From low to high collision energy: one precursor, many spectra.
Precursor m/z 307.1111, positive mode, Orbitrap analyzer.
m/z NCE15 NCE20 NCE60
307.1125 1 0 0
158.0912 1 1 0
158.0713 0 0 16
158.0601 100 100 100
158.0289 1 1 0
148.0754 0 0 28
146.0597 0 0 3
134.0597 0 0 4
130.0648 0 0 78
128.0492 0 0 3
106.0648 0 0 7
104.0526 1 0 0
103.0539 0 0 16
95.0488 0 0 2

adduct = [M+H]+
fragments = 158.0601 C10H8NO+; 130.0648 C9H8N+
formula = C15H18N2O3S
smiles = CSCCC(NC(=O)c1ccc2ccn(C)c2c1)C(=O)O
name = EiM08-36790
